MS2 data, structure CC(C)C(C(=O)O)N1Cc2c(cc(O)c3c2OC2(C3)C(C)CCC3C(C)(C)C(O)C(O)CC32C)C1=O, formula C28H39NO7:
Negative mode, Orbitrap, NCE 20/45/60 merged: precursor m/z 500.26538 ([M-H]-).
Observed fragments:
Mass,I [%]
122.03738,8
123.04523,11
135.04518,13
136.05306,8
148.04030,8
162.01968,6
174.01950,14
176.03519,52
190.05075,28
218.08152,11
219.08950,21
220.09735,20
231.08933,40
232.09708,18
233.10495,72
265.09446,15
359.22033,6
438.26316,23
456.27354,100
500.26333,88
